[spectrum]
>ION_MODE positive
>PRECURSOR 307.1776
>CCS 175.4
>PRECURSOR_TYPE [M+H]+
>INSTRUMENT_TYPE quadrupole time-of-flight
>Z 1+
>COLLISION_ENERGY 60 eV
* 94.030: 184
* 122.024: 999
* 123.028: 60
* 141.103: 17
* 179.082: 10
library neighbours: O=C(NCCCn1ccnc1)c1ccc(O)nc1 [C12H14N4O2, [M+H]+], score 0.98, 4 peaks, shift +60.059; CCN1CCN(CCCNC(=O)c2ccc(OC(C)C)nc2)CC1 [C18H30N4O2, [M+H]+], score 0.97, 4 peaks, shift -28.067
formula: C15H22N4O3
precursor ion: C15H23N4O3+
fragments: 122.024 C6H4NO2+; 94.030 C5H4NO+
name: N-[3-(4-carbamoylpiperidin-1-yl)propyl]-6-hydroxypyridine-3-carboxamide
smiles: NC(=O)C1CCN(CCCNC(=O)c2ccc(O)nc2)CC1
